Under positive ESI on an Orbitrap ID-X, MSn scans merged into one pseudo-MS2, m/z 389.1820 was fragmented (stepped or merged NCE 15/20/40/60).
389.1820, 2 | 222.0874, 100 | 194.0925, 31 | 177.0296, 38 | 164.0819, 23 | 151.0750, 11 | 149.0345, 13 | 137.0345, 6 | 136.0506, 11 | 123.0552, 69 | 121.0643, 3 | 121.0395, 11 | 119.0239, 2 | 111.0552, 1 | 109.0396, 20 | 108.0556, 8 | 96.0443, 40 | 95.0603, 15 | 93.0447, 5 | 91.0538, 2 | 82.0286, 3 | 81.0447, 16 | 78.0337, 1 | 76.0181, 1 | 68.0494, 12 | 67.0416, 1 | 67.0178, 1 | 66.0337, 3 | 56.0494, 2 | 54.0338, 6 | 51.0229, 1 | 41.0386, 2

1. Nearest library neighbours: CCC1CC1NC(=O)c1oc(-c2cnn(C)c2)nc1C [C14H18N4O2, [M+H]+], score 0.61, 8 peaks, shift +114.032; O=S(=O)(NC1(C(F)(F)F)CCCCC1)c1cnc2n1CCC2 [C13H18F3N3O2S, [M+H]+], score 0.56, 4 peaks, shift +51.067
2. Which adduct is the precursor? [M+H]+
3. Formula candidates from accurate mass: C19H24N4O5 (+0.1 ppm), C11H26ClFN8O4 (-0.6 ppm), C17H26F2N4O2S (+0.7 ppm), C15H31F2N2O3PS (-3.6 ppm); 47 CHNOPSFCl formulas within 5 ppm
4. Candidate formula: C19H24N4O5
5. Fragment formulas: 222.0874 C10H12N3O3+, 123.0552 C6H7N2O+, 96.0443 C5H6NO+
6. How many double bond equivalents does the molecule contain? 10
7. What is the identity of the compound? N-[(3,5-DIMETHOXYPHENYL)METHYL]-2-({5-[(ETHYLCARBAMOYL)AMINO]PYRIDIN-2-YL}OXY)ACETAMIDE
8. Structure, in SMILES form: CCNC(=O)Nc1ccc(OCC(=O)NCc2cc(OC)cc(OC)c2)nc1
